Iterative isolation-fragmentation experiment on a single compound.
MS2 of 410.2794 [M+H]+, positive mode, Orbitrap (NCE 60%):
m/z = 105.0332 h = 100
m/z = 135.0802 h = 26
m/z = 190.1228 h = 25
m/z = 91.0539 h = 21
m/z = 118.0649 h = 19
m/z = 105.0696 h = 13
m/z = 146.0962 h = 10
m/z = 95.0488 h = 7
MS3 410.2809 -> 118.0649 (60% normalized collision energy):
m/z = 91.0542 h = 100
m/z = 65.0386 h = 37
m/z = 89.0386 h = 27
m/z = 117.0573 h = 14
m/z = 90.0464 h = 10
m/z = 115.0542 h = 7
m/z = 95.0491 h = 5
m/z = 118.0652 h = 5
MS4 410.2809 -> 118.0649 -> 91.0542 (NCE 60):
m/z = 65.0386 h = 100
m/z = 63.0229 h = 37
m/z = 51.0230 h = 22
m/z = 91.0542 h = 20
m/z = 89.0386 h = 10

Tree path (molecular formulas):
C25H36N3O2+ -(C17H28N2O2)-> C8H8N+ -(CHN)-> C7H7+
Q: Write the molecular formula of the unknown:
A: C25H35N3O2
Q: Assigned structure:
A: CCN(CC)Cc1ccc(C(=O)N(CCc2ccccc2OC)C2CCNC2)cc1
